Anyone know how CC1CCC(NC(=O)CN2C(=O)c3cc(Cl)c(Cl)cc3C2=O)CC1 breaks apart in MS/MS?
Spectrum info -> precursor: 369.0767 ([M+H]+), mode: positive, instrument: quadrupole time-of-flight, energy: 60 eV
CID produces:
strong (>30%): 227.9620 [C9H4Cl2NO2+] 200.9510 [C8H3Cl2O2+]
medium (5-30%): 172.9560 [C7H3Cl2O+] 144.9609 [C6H3Cl2+]
